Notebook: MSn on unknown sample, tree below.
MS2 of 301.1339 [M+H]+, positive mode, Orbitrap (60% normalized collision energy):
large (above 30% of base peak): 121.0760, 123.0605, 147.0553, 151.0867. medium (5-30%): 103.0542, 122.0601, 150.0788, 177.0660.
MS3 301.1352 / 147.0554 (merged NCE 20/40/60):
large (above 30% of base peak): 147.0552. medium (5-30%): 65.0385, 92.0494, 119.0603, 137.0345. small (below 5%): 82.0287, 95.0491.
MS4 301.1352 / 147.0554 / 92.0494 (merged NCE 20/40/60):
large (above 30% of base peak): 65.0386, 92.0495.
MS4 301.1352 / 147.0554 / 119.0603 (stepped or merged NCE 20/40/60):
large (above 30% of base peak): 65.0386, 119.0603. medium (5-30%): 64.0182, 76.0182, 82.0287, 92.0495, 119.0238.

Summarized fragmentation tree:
C17H18FN2O2+, minus C9H11FO gives C8H7N2O+, minus C2HNO gives C6H6N+
C17H18FN2O2+, minus C9H11FO gives C8H7N2O+, minus CO gives C7H7N2+
What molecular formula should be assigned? C17H17FN2O2. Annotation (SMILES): O=C(Nc1cnc2c(c1)COCC2)C(C)c1cccc(F)c1.
